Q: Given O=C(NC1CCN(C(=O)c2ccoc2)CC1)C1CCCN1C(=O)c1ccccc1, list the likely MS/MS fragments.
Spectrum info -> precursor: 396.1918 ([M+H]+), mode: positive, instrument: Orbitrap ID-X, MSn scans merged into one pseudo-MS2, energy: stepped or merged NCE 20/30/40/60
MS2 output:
large, > 30 %: m/z 51.0229 77.0385 95.0491 105.0334 174.0913
medium, 5–30 %: m/z 53.0386 202.0864
small, ≤ 5 %: m/z 50.0151
